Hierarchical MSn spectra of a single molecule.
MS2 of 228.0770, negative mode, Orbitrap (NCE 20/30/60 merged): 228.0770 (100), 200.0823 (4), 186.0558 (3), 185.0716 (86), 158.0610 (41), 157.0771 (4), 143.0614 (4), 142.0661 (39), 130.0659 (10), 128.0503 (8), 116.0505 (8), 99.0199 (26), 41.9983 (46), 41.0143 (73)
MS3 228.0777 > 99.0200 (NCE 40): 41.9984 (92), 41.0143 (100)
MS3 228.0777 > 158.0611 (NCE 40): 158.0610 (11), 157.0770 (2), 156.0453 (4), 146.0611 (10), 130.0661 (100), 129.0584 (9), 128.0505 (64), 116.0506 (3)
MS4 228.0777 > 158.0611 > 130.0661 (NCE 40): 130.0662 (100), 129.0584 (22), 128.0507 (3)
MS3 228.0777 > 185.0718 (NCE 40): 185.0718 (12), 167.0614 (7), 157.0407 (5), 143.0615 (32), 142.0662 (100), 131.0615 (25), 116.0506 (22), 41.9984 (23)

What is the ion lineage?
C12H10N3O2- -(C9H7N)-> C3H3N2O2-
C12H10N3O2- -(C2H2N2O)-> C10H8NO- -(CO)-> C9H8N-
C12H10N3O2- -(CHNO)-> C11H9N2O-
How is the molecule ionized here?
[M-H]-
What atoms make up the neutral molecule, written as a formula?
C12H11N3O2
What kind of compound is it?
Organoheterocyclic compounds > Indoles and derivatives > Indoles
Give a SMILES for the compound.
NC1=NC(=O)C(Cc2c[nH]c3ccccc23)O1
State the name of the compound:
(5R)-2-imino-5-(1H-indol-3-ylmethyl)-5H-1,3-oxazol-4-ol
Producer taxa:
Streptomyces griseus
